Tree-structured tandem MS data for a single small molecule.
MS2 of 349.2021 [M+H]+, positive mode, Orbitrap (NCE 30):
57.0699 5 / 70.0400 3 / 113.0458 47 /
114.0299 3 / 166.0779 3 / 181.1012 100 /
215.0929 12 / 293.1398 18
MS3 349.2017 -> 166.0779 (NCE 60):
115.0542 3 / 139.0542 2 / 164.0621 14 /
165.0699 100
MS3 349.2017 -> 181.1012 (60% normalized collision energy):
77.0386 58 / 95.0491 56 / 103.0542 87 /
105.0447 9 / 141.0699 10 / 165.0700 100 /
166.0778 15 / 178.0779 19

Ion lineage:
C21H25N4O+ -(C8H15N4O)-> C13H10+
C21H25N4O+ -(C7H12N4O)-> C14H13+
1. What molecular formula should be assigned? C21H24N4O
2. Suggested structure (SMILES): CC(C)(C)n1cnc(C(=O)NCC(c2ccccc2)c2ccccc2)n1
3. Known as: 1-tert-butyl-N-(2,2-diphenylethyl)-1H-1,2,4-triazole-3-carboxamide
